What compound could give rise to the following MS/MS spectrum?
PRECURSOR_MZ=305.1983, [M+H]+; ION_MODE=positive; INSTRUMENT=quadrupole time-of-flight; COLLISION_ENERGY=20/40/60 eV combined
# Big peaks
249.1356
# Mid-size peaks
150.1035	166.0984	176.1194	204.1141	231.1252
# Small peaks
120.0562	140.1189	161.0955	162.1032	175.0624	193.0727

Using [M+H]+, the arithmetic 305.1983 - 1.0073 gives 304.1910 Da for M.
14 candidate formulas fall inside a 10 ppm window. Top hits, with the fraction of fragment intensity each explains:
C13H25FN4O3 -0.1 ppm, 99%
C14H29N2O3P -1.8 ppm, 99%
C15H29ClN2O2 -2.4 ppm, 99%
C16H24N4O2 +3.6 ppm, 100%
The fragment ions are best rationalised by C16H24N4O2 (delta +3.6 ppm, RDBE 7).
MS2 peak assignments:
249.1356 C12H17N4O2+, loss of butene (C4H8)
231.1252 C12H15N4O+, loss of C4H10O
204.1141 C11H14N3O+, loss of C5H11NO
176.1194 C10H14N3+, loss of C6H11NO2
166.0984 C8H12N3O+, loss of C8H13NO
150.1035 C8H12N3+, loss of C8H13NO2
Assigned: N-(1,3-di-tert-butyl-1H-pyrazol-5-yl)-4-methyl-1,2-oxazole-5-carboxamide / C16H24N4O2 / Cc1cnoc1C(=O)Nc1cc(C(C)(C)C)nn1C(C)(C)C
Positional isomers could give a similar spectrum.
